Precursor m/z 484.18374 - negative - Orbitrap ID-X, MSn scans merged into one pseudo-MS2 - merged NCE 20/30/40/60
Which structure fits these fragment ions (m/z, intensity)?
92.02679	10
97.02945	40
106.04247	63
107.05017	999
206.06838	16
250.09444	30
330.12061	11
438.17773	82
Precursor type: [M+HCOO]-
Losses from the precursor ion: CH2O2 (formic acid from the adduct) to 438.17773
What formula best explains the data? C22H25N5O5
Structure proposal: Cc1ccccc1OCC(O)Cn1c(NCc2ccco2)nc2c1c(=O)n(C)c(=O)n2C
